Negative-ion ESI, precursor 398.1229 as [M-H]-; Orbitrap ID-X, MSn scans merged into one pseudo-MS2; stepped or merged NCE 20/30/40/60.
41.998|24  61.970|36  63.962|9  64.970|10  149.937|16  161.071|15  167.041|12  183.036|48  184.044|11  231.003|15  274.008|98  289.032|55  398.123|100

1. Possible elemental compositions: C11H22ClF4N5O4 (+1.3 ppm), C23H15F2N5 (+1.6 ppm), C17H25N3O4S2 (+3.8 ppm); 68 CHNOPSFCl formulas within 5 ppm
2. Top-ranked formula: C17H25N3O4S2
3. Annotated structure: CCNS(=O)(=O)c1ccc(C(=O)N=S2(=O)CCCC3(CCCN3)C2)cc1
